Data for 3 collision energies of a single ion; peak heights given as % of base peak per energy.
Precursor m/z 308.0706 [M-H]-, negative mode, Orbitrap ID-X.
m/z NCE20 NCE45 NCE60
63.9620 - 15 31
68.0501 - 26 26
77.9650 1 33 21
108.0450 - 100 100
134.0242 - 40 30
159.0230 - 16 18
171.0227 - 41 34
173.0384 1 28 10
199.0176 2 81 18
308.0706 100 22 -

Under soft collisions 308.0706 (C13H14N3O4S-) leads; under hard collisions 108.0450 (C6H6NO-) leads.
Annotate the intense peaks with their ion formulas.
199.0176 C7H7N2O3S-; 173.0384 C6H9N2O2S-; 171.0227 C6H7N2O2S-; 159.0230 C5H7N2O2S-; 134.0242 C7H4NO2-; 108.0450 C6H6NO-; 77.9650 NO2S-; 68.0501 C4H6N-
Elemental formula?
C13H15N3O4S
Proposed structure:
Oc1cccc(NC(=O)CC2=C(C)NS(=O)(=O)N=C2C)c1
